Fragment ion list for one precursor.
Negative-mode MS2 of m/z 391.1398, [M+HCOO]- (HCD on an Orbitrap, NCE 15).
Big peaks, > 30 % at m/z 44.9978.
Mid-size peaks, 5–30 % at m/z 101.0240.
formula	C19H22O6
smiles	C1(=C)C(O)CC2C(=C)CC(OC(=O)C(=C)CO)C3C(=C)C(=O)OC3C12
name	Cynaropicrin
